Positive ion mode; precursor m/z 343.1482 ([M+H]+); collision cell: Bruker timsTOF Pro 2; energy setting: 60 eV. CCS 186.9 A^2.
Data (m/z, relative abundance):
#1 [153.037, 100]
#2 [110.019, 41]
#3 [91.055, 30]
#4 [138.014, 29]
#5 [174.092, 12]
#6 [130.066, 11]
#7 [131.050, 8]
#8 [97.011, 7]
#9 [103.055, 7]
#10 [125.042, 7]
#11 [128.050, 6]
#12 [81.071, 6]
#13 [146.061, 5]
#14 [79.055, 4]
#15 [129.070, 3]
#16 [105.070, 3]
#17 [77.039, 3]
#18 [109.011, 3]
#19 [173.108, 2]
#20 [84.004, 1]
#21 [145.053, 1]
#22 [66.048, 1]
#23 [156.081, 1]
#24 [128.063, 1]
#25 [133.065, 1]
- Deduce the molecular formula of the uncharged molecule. C19H22N2O2S
- What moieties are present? amide; lactam; benzene ring; thiophene
- In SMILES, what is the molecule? CCc1sc(C(=O)NCCN2CCc3ccccc3C2=O)cc1C
